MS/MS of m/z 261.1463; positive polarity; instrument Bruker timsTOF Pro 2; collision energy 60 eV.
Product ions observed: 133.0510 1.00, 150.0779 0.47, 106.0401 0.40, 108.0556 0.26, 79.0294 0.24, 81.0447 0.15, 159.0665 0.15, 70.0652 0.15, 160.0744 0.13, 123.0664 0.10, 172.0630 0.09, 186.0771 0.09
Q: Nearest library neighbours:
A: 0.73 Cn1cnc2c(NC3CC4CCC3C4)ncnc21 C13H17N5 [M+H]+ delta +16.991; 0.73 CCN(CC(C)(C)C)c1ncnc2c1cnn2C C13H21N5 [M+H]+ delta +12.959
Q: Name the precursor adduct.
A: [M+H]+
Q: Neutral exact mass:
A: 260.1386
Q: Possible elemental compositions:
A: C12H16N6O (+1.8 ppm), C10H21N4O2P (-4.6 ppm), C17H18F2 (+5.3 ppm), C16H20O3 (-8.5 ppm), C14H25ClS (+9.5 ppm); 14 CHNOPSFCl formulas within 10 ppm
Q: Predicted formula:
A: C12H16N6O
Q: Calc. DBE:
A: 8
Q: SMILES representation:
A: CC(=O)NC1CC(Nc2ncnc3c2ncn3C)C1
